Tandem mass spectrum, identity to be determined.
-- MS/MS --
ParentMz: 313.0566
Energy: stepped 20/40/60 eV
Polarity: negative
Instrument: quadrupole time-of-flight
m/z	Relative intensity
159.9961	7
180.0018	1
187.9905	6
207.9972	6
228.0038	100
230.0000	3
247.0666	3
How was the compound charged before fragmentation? [M-H]-. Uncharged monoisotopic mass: 314.0634. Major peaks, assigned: 228.0038 C10H5ClF2NO-, 207.9972 C10H4ClFNO-, 187.9905 C10H3ClNO-, 159.9961 C9H3ClN-. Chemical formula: C14H13ClF2N2O2. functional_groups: amide; benzene ring; pyridine; aryl chloride. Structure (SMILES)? CCNC(=O)COc1cc(C(F)F)nc2ccc(Cl)cc12.
